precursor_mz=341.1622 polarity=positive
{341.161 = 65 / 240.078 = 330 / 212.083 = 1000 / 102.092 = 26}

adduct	[M+H]+
neutral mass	340.1535
formula	C18H20N4O3
fragments	240.078 C13H10N3O2+, 212.083 C12H10N3O+
smiles	COCC1CCN1C(=O)CN1Cc2c(cnn2-c2ccccc2)C1=O
instrument	Bruker timsTOF Pro 2
collision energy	20 eV
